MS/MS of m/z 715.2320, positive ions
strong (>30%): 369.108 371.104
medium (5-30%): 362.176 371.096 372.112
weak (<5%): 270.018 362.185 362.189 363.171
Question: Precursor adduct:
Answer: [2M+Na]+
Question: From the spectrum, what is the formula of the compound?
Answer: C17H19ClN4O2
Question: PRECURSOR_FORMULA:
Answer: C34H38Cl2N8NaO4+
Question: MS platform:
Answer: Bruker timsTOF Pro 2
Question: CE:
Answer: stepped 20/40/60 eV
